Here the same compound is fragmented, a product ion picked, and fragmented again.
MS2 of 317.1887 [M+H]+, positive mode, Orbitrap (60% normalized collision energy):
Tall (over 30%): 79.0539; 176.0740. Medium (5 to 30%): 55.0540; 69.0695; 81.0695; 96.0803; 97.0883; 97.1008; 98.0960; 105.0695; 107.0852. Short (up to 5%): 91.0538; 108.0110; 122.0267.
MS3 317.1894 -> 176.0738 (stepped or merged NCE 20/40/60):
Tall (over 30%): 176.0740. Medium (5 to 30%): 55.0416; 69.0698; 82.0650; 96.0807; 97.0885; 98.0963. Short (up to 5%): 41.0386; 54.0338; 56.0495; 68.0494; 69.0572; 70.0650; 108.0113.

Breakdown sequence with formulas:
C15H29N2O3S+ -(C8H15NO)-> C7H14NO2S+
- Which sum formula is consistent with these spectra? C15H28N2O3S
- Best-matching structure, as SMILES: CS(=O)(=O)N1CCC(CNC(=O)CCC2CCCC2)CC1
